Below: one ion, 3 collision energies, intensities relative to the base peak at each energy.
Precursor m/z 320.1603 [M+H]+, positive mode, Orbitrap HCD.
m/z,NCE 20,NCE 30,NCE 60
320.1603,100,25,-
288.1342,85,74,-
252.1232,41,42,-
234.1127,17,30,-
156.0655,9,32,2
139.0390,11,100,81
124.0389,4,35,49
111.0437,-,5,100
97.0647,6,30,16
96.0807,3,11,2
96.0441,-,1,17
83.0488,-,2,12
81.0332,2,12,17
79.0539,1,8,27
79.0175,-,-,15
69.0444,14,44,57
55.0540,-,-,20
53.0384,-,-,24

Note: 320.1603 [C16H22N3O4+] is the top peak at low CE, replaced by 111.0437 [C6H7O2+] once the energy is high.
FRAGMENTS: 288.1342 C15H18N3O3+, 252.1232 C13H18NO4+, 234.1127 C13H16NO3+, 156.0655 C7H10NO3+, 139.0390 C7H7O3+, 124.0389 C6H6NO2+, 111.0437 C6H7O2+, 97.0647 C6H9O+
FORMULA: C16H21N3O4
SMILES: COCc1ccc(C(=O)NC2CC(Cn3ccnc3)CC2O)o1
